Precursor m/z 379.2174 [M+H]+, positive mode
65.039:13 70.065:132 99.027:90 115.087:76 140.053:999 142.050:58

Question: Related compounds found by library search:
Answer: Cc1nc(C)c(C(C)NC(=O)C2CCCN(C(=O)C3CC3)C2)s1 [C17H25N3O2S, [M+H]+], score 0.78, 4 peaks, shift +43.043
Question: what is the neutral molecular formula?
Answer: C19H30N4O2S
Question: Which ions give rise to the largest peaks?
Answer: 140.053 C7H10NS+; 115.087 C5H11N2O+; 70.065 C4H8N+
Question: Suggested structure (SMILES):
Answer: Cc1nc(C)c(C(C)NC(=O)C2CCCN2C(=O)NC2CCCCC2)s1
Question: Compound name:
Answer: N1-cyclohexyl-N2-[1-(2,4-dimethyl-1,3-thiazol-5-yl)ethyl]pyrrolidine-1,2-dicarboxamide
Question: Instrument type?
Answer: Bruker timsTOF Pro 2
Question: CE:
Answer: 40 eV
Question: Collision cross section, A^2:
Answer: 200.8
